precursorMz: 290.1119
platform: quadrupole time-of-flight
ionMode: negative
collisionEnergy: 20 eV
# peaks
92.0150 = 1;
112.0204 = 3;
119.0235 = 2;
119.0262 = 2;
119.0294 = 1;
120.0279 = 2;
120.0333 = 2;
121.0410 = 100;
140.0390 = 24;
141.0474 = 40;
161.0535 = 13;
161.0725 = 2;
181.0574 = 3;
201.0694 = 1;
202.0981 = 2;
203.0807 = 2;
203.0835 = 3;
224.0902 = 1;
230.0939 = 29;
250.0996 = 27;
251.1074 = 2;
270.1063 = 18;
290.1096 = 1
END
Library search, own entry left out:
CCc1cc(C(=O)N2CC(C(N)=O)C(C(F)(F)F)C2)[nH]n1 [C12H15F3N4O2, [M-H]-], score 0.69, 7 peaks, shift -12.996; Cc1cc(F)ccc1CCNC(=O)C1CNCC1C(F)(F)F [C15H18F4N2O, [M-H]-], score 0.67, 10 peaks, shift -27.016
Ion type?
[M-H]-
Formula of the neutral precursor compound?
C12H16F3N3O2
Which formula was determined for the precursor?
C12H15F3N3O2-
Interpreted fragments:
270.1063 C12H14F2N3O2-, 250.0996 C12H13FN3O2-, 230.0939 C12H12N3O2-, 203.0835 C11H11N2O2-, 161.0535 C6H7F2N2O-, 141.0474 C6H6FN2O-, 140.0390 C6H5FN2O-, 121.0410 C6H5N2O-
Structure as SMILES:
Cc1noc(C)c1CNC(=O)C1CNCC1C(F)(F)F
